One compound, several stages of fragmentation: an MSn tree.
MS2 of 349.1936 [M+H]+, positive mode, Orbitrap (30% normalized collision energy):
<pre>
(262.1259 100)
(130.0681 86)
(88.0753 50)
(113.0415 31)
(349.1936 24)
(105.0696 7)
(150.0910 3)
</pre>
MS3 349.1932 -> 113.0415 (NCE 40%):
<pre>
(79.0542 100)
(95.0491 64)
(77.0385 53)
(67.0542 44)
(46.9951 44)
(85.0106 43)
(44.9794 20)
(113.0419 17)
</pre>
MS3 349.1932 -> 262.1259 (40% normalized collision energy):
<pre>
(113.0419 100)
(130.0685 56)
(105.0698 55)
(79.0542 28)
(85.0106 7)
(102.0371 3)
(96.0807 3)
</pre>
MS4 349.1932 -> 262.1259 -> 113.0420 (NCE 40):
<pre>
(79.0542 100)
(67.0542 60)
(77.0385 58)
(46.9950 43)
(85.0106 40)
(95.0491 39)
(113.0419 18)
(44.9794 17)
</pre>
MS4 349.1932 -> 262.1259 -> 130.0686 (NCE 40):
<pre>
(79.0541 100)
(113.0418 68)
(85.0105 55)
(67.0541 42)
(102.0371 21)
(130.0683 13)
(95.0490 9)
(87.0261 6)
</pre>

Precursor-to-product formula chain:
C19H29N2O2S+ -(C13H20N2O2)-> C6H9S+
C19H29N2O2S+ -(C4H9NO)-> C15H20NOS+ -(C9H11NO)-> C6H9S+
C19H29N2O2S+ -(C4H9NO)-> C15H20NOS+ -(C9H8O)-> C6H12NS+
Assigned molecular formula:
C19H28N2O2S
Structure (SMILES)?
Cc1cccc(CC(=O)NCC2(N3CCOCC3)CCSCC2)c1
